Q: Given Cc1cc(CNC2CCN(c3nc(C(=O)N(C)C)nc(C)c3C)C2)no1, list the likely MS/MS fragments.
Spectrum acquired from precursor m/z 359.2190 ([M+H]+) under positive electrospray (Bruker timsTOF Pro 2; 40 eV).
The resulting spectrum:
Tall: 174.1033 175.0987 207.1246 247.1560 258.1360 276.1827. Medium: 122.0737 134.0730 146.0725 157.0767 162.0914 195.1248 203.1297 219.1251 235.1463 359.2202.
